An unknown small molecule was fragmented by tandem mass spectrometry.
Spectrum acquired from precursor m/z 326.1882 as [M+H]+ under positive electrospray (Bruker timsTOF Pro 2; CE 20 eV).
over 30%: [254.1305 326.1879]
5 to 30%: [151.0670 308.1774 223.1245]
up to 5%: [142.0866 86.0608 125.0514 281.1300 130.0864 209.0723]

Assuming [M+H]+, what neutral mass results? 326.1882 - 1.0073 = 325.1809 Da.
Taking C16H24FN3O3 from the 27 candidates at 10 ppm (+2.3 ppm error, RDBE 6).
How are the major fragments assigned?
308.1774 C16H23FN3O2+, loss of water (H2O)
254.1305 C12H17FN3O2+, loss of C4H8O
223.1245 C12H16FN2O+, loss of C4H9NO2
151.0670 C8H8FN2+, loss of C8H17NO3
142.0866 C7H12NO2+, loss of C9H13FN2O
125.0514 C6H6FN2+, loss of C10H19NO3
86.0608 C4H8NO+, loss of C12H17FN2O2
Cleaved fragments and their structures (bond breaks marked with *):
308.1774 *C(COCC(=O)N(C)C)CN(CC(*)(C)C)c1ncccc1F
254.1305 *C(COCC(=O)N(C)C)CN(*)c1ncccc1F
223.1245 *CC1CN(c2ncccc2F)CC(C)(C)O1
86.0608 *CC(=O)N(C)C
With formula C16H24FN3O3, the structure that explains the spectrum is CN(C)C(=O)COCC1CN(c2ncccc2F)CC(C)(C)O1.
